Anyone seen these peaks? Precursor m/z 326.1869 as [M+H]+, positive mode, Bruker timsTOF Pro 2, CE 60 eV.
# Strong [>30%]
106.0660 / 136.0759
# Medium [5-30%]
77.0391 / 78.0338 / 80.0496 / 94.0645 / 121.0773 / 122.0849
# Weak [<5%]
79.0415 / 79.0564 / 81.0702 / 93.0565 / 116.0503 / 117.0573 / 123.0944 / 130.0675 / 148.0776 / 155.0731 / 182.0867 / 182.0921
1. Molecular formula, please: C19H23N3O2
2. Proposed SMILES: COc1ccc2c(c1)CCCN2C(=O)CNC(C)c1ccncc1
3. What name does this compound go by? 1-(6-methoxy-1,2,3,4-tetrahydroquinolin-1-yl)-2-{[1-(pyridin-4-yl)ethyl]amino}ethan-1-one
